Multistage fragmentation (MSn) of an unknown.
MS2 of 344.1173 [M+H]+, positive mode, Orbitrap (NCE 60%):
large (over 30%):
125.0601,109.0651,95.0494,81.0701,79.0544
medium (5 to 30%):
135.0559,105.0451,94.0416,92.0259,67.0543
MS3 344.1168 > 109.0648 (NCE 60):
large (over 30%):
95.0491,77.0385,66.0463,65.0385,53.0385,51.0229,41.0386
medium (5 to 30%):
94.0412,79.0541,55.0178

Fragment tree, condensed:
C15H22NO6S+ -(C8H13NO5S)-> C7H9O+
What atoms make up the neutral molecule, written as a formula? C15H21NO6S
SMILES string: c1cc(OC)cc(S(=O)(=O)NC2(CC(=O)O)CCCC2)c1OC
